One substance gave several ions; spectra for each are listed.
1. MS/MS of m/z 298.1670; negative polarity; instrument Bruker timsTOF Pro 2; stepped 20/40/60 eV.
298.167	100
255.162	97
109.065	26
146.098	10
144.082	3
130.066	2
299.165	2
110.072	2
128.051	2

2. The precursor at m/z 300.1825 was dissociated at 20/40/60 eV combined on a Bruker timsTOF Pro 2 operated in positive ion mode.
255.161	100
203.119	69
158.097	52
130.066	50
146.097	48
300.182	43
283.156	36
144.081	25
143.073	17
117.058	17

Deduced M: 299.1743 from 298.1670 as [M-H]-; 299.1752 from 300.1825 as [M+H]+.
formula	C16H21N5O
fragments	from the [M+H]+ precursor, 255.161 C15H19N4+; 203.119 C12H15N2O+; 158.097 C11H12N+; 146.097 C10H12N+; 130.066 C9H8N+
name	1-[(5-ethyl-1H-1,2,4-triazol-3-yl)methyl]-2-methyl-1,2,3,4-tetrahydroquinoline-4-carboxamide
smiles	CCc1nc(CN2c3ccccc3C(C(N)=O)CC2C)n[nH]1
